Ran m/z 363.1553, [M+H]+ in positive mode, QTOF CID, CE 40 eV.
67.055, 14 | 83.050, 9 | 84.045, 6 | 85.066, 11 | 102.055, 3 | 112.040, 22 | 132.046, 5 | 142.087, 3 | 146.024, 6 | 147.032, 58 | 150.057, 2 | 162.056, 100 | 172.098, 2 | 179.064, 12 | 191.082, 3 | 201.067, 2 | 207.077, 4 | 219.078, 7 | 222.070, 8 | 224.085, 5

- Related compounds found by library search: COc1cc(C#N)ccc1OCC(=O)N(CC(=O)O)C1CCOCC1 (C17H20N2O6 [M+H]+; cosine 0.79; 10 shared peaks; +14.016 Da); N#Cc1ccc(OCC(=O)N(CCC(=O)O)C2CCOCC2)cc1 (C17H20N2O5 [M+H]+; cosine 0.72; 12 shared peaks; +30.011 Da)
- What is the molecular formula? C18H22N2O6
- Composition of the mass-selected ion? C18H23N2O6+
- Identify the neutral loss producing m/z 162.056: C9H15NO4
- Which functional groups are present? carboxylic acid; amide; methoxy; nitrile; benzene ring
- Resolved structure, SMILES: COc1cc(C#N)ccc1OCC(=O)N(CCC(=O)O)C1CCOCC1
